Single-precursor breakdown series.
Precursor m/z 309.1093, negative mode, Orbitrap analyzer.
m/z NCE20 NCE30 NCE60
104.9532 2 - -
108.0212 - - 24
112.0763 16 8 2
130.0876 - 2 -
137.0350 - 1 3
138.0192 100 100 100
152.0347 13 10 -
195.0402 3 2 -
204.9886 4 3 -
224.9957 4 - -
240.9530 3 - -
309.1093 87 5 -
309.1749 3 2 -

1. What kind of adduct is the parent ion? [M-H]-
2. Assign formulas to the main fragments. 152.0347 C7H6NO3-, 138.0192 C6H4NO3-, 112.0763 C6H10NO-, 108.0212 C6H4O2-
3. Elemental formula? C14H18N2O6
4. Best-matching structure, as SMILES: CC(C)(CCC(=O)O)NC(=O)COc1ccc([N+](=O)[O-])cc1
